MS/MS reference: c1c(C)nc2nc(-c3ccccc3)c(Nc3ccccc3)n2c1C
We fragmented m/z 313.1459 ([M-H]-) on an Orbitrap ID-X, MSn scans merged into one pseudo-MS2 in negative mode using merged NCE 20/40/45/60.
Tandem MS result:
>30%: [313.1461 [C20H17N4-]]
5-30%: [132.0567	133.0644	210.1033 [C13H12N3-]]
<5%: [117.0456	118.0663	236.1058 [C14H12N4-]]
